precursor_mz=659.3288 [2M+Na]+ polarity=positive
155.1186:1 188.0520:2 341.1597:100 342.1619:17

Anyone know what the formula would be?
C16H22N4O3
Propose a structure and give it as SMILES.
Cc1noc(C)c1CNC(=O)c1nn(C)c2c1CC(C)OC2C
MS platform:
Bruker timsTOF Pro 2
Collision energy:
60 eV
Collision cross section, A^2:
256.1
